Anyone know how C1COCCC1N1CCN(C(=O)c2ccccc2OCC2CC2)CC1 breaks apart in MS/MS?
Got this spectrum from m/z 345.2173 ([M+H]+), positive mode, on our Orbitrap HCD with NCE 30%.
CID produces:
- S, over 30%: 171.1490 [C9H19N2O+]; 291.1701 [C16H23N2O3+]
- M, 5 to 30%: 121.0282 [C7H5O2+]; 175.0753 [C11H11O2+]; 147.0802 [C10H11O+]; 55.0542 [C4H7+]; 133.0282 [C8H5O2+]
- W, up to 5%: 345.2166 [C20H29N2O3+]; 91.0541 [C7H7+]
